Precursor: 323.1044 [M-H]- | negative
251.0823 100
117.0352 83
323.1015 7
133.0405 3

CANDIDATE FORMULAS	C12H22Cl2N4O2 (-0.9 ppm), C18H16N2O4 (+2.1 ppm), C11H13FN8O3 (+6.8 ppm); 62 CHNOPSFCl formulas within 10 ppm
FORMULA	C18H16N2O4
PRECURSOR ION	C18H15N2O4-
FRAGMENTS	251.0823 C15H11N2O2-; 133.0405 C7H5N2O-; 117.0352 C8H5O-
RDBE	12
NAME	3-[1-(1-benzofuran-3-yl)-N-[(pyridin-3-yl)methyl]formamido]propanoic acid
SMILES	O=C(O)CCN(Cc1cccnc1)C(=O)c1coc2ccccc12
INSTRUMENT	Bruker timsTOF Pro 2
COLLISION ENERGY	20/40/60 eV combined
CCS	180.1
